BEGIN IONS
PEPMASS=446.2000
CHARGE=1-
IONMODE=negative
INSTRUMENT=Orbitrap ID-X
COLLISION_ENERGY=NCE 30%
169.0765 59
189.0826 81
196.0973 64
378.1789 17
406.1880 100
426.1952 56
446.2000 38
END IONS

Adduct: [M-H]-
Formula: C22H27F2N5O3
Fragments: 426.1952 C22H25FN5O3-, 406.1880 C22H24N5O3-, 196.0973 C10H14NO3-
Neutral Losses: FH (hydrogen fluoride) to 426.1952
Smiles: n1nc(CCNC(=O)C23CCC(C(=O)O)(CC2)CC3)cn1Cc1ccc(C(C)(F)F)cn1
